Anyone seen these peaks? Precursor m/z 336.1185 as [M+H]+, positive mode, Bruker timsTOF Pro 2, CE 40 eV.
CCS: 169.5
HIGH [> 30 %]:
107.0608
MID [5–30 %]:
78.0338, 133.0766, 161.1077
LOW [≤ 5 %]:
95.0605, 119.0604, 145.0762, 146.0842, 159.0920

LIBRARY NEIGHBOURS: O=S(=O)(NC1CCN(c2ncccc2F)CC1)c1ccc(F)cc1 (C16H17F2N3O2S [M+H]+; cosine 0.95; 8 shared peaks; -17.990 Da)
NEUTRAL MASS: 335.1104
FORMULA: C16H18FN3O2S
PRECURSOR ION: C16H19FN3O2S+
RDBE: 9
SMILES: O=S(=O)(NC1CCN(c2ccccn2)CC1)c1ccccc1F
